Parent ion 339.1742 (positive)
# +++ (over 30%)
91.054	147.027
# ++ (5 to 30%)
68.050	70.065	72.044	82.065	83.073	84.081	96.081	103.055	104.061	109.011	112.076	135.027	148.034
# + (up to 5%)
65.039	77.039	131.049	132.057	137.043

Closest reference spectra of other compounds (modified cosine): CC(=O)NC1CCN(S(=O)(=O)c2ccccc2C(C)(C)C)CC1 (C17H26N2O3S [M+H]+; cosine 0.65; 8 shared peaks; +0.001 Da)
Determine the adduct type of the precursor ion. [M+H]+
Computed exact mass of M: 338.1664
Top-ranked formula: C17H26N2O3S
Structure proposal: CC(=O)N1CCC(CN(C)S(=O)(=O)c2ccccc2C(C)C)C1
Name: N-[(1-acetylpyrrolidin-3-yl)methyl]-N-methyl-2-(propan-2-yl)benzene-1-sulfonamide
Instrument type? Bruker timsTOF Pro 2
Energy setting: 60 eV
Collision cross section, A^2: 175.0
